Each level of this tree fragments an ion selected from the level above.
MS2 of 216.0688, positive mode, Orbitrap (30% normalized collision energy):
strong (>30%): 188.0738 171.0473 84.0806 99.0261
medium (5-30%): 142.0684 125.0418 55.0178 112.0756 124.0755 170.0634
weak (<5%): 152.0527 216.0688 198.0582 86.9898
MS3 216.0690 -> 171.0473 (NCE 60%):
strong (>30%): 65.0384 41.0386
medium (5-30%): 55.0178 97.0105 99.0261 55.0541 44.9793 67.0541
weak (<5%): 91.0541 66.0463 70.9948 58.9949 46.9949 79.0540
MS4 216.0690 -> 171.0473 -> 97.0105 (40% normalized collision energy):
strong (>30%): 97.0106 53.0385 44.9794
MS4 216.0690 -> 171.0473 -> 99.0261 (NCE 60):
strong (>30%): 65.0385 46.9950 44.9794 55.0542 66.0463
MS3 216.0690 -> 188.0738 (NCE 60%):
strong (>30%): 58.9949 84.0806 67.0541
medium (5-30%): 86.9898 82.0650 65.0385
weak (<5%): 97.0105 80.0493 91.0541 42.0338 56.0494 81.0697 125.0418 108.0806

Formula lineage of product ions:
C9H14NO3S+ -(CH3NO)-> C8H11O2S+ -(C3H6O2)-> C5H5S+
C9H14NO3S+ -(CH3NO)-> C8H11O2S+ -(C3H4O2)-> C5H7S+
C9H14NO3S+ -(CO)-> C8H14NO2S+
ADDUCT	[M+H]+
FORMULA	C9H13NO3S
NAME	(8S)-10-OXO-6-THIA-9-AZASPIRO[4.5]DECANE-8-CARBOXYLIC ACID
SMILES	O=C(O)C1CSC2(CCCC2)C(=O)N1
